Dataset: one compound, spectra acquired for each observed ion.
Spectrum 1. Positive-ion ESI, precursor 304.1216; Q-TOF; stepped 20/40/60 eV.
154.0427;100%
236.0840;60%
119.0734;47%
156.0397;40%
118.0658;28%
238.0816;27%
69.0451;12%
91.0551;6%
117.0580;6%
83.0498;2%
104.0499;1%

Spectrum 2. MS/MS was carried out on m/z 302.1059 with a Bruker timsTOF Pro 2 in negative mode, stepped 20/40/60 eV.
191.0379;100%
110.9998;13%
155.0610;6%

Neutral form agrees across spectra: 303.1143 from 304.1216 as [M+H]+, 303.1132 from 302.1059 as [M-H]-.
Formula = C16H18ClN3O
Fragments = from the [M-H]- precursor, 191.0379 C10H8ClN2-; 155.0610 C10H7N2-; 110.9998 C6H4Cl-
Smiles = C=CCCC(=O)NCC(c1ccc(Cl)cc1)n1ccnc1
